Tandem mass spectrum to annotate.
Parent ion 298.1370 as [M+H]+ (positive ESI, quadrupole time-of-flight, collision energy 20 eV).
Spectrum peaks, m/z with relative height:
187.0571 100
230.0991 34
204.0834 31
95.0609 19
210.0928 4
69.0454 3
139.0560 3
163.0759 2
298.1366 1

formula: C14H17F2N3O2
smiles: COc1ccc(OC(F)F)c(CNC(C)c2ncc[nH]2)c1
